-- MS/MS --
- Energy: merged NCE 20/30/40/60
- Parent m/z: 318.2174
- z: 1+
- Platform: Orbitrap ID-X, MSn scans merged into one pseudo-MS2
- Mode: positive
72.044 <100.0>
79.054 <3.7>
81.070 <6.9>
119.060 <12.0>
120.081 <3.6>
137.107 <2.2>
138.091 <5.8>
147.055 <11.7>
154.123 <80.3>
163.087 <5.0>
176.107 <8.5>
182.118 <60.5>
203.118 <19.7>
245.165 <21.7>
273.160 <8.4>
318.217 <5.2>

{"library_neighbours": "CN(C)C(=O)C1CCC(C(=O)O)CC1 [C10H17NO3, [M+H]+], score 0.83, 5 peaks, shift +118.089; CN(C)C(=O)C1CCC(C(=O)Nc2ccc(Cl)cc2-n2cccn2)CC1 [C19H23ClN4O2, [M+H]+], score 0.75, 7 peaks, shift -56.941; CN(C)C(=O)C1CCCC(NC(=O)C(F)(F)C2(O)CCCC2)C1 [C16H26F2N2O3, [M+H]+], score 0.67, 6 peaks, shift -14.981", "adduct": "[M+H]+", "formula": "C18H27N3O2", "fragments": "245.165 C15H21N2O+; 203.118 C12H15N2O+; 182.118 C10H16NO2+; 176.107 C11H14NO+; 154.123 C9H16NO+; 147.055 C8H7N2O+; 119.060 C7H7N2+; 72.044 C3H6NO+", "smiles": "C(=O)(C1CCC(C(=O)Nc2cncc(C(C)C)c2)CC1)N(C)C"}
